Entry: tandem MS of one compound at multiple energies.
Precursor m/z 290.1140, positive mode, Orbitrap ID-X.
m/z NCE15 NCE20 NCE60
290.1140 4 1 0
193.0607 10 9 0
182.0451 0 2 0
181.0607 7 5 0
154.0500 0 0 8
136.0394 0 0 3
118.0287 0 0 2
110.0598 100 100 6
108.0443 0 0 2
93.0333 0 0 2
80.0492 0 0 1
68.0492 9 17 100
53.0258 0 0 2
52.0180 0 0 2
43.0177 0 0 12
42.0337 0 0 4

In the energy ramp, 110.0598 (C6H8NO+) starts as the base peak and 68.0492 (C4H6N+) ends as it.
ADDUCT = [M+H]+
FRAGMENTS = 110.0598 C6H8NO+, 68.0492 C4H6N+, 43.0177 C2H3O+
FORMULA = C14H15N3O4
SMILES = Cc1nc(C(=O)NCc2c(C)noc2C)ccc1C(=O)O
